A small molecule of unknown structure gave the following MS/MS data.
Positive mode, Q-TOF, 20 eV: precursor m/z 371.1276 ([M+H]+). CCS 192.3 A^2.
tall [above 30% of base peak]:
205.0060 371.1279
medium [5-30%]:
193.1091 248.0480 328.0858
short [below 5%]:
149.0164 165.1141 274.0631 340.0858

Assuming [M+H]+, subtracting the adduct gives 371.1276 - 1.0073 = 370.1203 Da for the neutral.
Mass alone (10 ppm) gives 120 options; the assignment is C19H19ClN4O2, error +1.8 ppm, RDBE 12.
Identify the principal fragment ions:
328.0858 C17H15ClN3O2+, loss of C2H5N
248.0480 C13H11ClNO2+, loss of C6H9N3
205.0060 C11H6ClO2+, loss of C8H14N4
193.1091 C9H13N4O+, loss of C10H7ClO
165.1141 C8H13N4+, loss of C11H7ClO2
Fragments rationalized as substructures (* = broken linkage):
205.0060 *C(=O)c1ccc(-c2ccccc2Cl)o1
193.1091 *C(=O)N1CCN(c2cnn(C)c2)CC1
165.1141 *N1CCN(c2cnn(C)c2)CC1
We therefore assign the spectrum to Cn1cc(N2CCN(C(=O)c3ccc(-c4ccccc4Cl)o3)CC2)cn1, a compound of formula C19H19ClN4O2.
